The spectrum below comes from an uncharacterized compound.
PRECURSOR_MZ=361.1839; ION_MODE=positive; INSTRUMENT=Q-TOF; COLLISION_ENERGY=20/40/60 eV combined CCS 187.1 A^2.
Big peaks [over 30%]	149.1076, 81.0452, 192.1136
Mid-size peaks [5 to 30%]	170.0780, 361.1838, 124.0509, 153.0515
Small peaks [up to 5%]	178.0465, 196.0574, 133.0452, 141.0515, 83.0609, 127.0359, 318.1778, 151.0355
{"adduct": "[M+H]+", "formula": "C19H22F2N4O", "smiles": "O=C(NCc1ccn(C2CCCC2)n1)N1CCc2c(F)cc(F)cc2C1"}
